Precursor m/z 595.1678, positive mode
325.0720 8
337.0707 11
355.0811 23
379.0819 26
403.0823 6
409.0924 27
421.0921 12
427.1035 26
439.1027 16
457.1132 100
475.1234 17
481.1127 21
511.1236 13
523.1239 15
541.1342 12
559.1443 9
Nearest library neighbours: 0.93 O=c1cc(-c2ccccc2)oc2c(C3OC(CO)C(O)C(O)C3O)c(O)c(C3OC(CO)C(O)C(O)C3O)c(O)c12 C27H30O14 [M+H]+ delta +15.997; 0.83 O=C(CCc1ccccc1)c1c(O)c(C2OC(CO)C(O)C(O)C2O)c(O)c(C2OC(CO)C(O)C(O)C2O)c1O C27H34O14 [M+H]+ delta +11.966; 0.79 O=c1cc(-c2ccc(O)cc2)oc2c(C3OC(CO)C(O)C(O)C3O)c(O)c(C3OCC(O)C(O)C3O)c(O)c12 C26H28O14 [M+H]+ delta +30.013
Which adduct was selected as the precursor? [M+H]+
Candidate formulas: C22H32Cl2N6O9 (-0.4 ppm), C20H32FN8O6PS2 (-0.4 ppm), C16H32ClF5N8O4S2 (+1.4 ppm), C20H35ClF3N6O3PS2 (+2.5 ppm), C27H30O15 (+3.5 ppm); 439 CHNOPSFCl formulas within 5 ppm
Give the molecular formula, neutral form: C27H30O15
Formula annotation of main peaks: 481.1127 C25H21O10+; 475.1234 C23H23O11+; 457.1132 C23H21O10+; 439.1027 C23H19O9+; 427.1035 C22H19O9+; 409.0924 C22H17O8+; 379.0819 C21H15O7+; 355.0811 C19H15O7+
What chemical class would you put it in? Isoflavonoid C-glycosides
State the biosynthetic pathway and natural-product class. Shikimates and Phenylpropanoids / Isoflavonoids
Structure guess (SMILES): O=c1c(-c2ccc(O)cc2)coc2c(C3OC(CO)C(O)C(O)C3O)c(O)c(C3OC(CO)C(O)C(O)C3O)c(O)c12
Name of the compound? Paniculatin
Instrument: Orbitrap ID-X
Energy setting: NCE 20%
